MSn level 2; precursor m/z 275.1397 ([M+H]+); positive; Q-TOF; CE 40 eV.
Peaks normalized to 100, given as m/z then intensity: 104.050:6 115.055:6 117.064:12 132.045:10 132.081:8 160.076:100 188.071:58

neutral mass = 274.1317
precursor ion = C15H19N2O3+
fragments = 188.071 C11H10NO2+, 160.076 C10H10NO+, 132.081 C9H10N+, 132.045 C8H6NO+, 115.055 C9H7+
neutral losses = C4H9NO (morpholine) to 188.071
formula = C15H18N2O3
rdbe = 8
groups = amide, lactam, benzene ring, morpholine
smiles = O=C(c1cccc(N2CCCC2=O)c1)N1CCOCC1
